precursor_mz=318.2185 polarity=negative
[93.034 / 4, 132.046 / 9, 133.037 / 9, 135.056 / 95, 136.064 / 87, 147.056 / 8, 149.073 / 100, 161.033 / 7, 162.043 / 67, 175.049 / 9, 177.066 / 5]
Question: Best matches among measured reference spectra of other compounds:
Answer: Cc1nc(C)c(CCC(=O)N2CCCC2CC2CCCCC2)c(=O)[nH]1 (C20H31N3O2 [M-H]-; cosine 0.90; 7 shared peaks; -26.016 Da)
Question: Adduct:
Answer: [M-H]-
Question: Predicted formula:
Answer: C18H29N3O2
Question: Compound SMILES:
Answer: CCCC1CCCN(C(=O)CCc2c(C)nc(C)[nH]c2=O)CC1
Question: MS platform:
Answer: Bruker timsTOF Pro 2
Question: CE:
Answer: 60 eV
Question: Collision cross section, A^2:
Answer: 255.5
